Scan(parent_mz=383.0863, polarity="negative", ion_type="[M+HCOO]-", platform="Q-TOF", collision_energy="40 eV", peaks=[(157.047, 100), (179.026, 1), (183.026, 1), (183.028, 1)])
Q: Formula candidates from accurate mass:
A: C7H15F4N6O3P (+0.5 ppm), C16H13F3N2O3 (+0.8 ppm), C15H24Cl2O2S (+2.0 ppm), C24H12F2 (-7.7 ppm); 101 CHNOPSFCl formulas within 10 ppm
Q: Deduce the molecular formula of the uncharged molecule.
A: C16H13F3N2O3
Q: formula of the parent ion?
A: C17H14F3N2O5-
Q: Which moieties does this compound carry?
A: amide; benzene ring; aryl fluoride
Q: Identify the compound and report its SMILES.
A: NC(=O)c1cc(NC(=O)Cc2cccc(OC(F)F)c2)ccc1F
